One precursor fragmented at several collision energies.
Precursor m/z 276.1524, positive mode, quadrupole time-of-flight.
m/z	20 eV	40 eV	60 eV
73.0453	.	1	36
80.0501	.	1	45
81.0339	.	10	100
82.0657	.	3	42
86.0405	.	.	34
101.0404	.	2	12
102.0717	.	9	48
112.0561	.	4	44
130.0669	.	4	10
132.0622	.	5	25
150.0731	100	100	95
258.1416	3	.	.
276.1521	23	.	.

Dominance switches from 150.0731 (C6H10F2NO+) to 81.0339 (C5H5O+) across the collision energy range.
Adduct	[M+H]+
Fragments	150.0731 C6H10F2NO+, 132.0622 C6H8F2N+, 130.0669 C6H9FNO+, 112.0561 C6H7FN+, 102.0717 C5H9FN+, 101.0404 C5H6FO+, 86.0405 C4H5FN+, 82.0657 C5H8N+
Formula	C12H19F2N3O2
Name	N-(2-cyanoethyl)-2-[4,4-difluoro-2-(hydroxymethyl)pyrrolidin-1-yl]-N-ethylacetamide
Smiles	C1N(CC(=O)N(CC)CCC#N)C(CO)CC1(F)F
